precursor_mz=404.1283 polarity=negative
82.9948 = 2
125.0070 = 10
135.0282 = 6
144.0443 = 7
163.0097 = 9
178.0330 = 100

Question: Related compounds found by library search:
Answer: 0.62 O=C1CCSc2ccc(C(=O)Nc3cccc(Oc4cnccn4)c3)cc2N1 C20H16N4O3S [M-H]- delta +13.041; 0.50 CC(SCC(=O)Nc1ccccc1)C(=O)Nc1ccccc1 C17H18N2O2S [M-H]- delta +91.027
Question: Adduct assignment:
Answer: [M+HCOO]-
Question: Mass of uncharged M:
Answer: 359.1304
Question: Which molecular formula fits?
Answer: C18H21N3O3S
Question: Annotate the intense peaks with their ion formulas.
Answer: 178.0330 C9H8NOS-; 163.0097 C8H5NOS-
Question: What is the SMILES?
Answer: Cc1oc(-c2ccsc2)nc1CC(=O)N1CC(NC(=O)C2CCC2)C1
Question: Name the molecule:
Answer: N-(1-{2-[5-methyl-2-(thiophen-3-yl)-1,3-oxazol-4-yl]acetyl}azetidin-3-yl)cyclobutanecarboxamide
Question: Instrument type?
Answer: Bruker timsTOF Pro 2
Question: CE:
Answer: 40 eV
Question: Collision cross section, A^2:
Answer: 205.0
